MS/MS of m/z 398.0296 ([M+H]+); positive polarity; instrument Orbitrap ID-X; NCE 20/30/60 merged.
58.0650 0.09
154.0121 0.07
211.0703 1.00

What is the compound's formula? C17H14Cl2FN3OS
Note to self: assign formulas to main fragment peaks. 211.0703 C10H12FN2S+, 154.0121 C7H5FNS+, 58.0650 C3H8N+
Connectivity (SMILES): O=C(Nc1ccc(Cl)c(Cl)c1)N1CC(C)SC1=Nc1ccc(F)cc1
Molecule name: JR-AB2-011
